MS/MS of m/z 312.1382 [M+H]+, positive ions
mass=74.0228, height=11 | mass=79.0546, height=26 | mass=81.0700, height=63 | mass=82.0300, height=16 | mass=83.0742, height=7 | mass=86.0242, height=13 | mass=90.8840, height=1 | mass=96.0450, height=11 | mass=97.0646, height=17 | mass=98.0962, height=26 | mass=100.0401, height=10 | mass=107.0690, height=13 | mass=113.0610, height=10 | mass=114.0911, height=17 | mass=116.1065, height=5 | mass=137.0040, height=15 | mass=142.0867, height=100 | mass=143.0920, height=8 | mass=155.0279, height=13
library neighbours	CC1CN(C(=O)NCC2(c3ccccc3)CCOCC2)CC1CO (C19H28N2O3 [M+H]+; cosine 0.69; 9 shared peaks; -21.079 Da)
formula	C14H21N3O3S
fragments	142.0867 C7H12NO2+, 98.0962 C6H12N+, 97.0646 C6H9O+, 81.0700 C6H9+, 79.0546 C6H7+
rdbe	6
groups	amide, alcohol, urea, pyrrolidine, thiophene
smiles	CCC1CN(C(=O)CC(NC(N)=O)c2cccs2)CC1O
instrument	Bruker timsTOF Pro 2
collision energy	40 eV
ccs	174.9
